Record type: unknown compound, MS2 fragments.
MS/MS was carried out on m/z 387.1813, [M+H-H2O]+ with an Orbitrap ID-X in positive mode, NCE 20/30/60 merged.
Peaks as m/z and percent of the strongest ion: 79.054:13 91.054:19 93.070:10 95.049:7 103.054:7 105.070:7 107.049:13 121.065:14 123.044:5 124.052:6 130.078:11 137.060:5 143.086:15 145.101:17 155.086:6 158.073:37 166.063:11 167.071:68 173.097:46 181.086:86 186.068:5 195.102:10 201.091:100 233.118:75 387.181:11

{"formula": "C22H28O7", "smiles": "COc1cc(C2OC(c3cc(OC)c(O)c(OC)c3)C(C)C2C)cc(OC)c1O", "name": "Fragransin B2"}
